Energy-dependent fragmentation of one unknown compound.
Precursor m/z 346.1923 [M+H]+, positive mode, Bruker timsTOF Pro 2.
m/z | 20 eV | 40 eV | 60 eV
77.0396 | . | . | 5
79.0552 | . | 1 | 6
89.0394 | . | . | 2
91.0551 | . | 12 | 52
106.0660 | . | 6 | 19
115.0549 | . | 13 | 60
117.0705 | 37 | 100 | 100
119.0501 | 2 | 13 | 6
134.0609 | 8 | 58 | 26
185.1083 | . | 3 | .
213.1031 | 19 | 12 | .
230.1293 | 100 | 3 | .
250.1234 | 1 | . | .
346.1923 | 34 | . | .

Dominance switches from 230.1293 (C13H16N3O+) to 117.0705 (C9H9+) across the collision energy range.
1. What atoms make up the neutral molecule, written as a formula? C22H23N3O
2. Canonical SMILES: Cc1cc(C)n(Cc2cccc(C(=O)NC3CCc4ccccc43)c2)n1
